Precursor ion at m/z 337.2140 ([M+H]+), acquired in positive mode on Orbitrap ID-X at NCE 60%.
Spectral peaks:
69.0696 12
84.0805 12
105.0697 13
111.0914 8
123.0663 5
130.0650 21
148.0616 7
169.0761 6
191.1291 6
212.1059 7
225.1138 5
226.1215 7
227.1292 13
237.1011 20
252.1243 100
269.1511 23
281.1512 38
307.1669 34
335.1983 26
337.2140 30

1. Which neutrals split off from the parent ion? C5H11N (piperidine) to 252.1243
2. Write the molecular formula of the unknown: C19H24N6
3. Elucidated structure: C1CCCCN1c1nc(Nc2ccc(C)cc2C)c2cnn(C)c2n1
